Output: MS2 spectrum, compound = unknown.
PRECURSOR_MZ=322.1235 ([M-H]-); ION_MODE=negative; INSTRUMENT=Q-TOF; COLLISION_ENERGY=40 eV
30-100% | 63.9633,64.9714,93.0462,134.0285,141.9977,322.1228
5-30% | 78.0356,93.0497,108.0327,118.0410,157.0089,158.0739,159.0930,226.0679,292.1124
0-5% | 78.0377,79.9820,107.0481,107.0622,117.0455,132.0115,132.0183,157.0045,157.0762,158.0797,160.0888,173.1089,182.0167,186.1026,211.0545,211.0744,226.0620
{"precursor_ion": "C15H20N3O3S-", "fragments": "292.1124 C14H18N3O2S-; 159.0930 C10H11N2-; 157.0089 C5H5N2O2S-; 141.9977 C5H4NO2S-; 134.0285 C4H8NO2S-; 93.0462 C5H5N2-; 64.9714 HO2S-; 63.9633 O2S-", "formula": "C15H21N3O3S", "rdbe": "7", "smiles": "O=S(=O)(NCC1CC1)c1cccnc1N1CC2CC2(CO)C1"}
